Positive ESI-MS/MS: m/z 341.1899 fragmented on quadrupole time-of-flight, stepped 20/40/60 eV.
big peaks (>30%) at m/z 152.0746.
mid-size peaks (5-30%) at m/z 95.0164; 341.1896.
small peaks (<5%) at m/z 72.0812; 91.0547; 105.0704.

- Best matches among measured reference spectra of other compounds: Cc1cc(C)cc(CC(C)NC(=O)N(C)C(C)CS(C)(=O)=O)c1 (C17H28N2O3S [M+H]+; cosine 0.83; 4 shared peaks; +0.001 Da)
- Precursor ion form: [M+H]+
- Anyone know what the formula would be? C17H28N2O3S
- Report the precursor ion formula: C17H29N2O3S+
- Fragment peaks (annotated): 152.0746 C5H14NO2S+, 95.0164 C2H7O2S+, 91.0547 C7H7+
- Interpret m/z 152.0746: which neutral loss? C12H15NO
- Substructures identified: sulfone; urea; benzene ring
- SMILES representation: CC(CS(C)(=O)=O)N(C)C(=O)NCC(C)(C)Cc1ccccc1
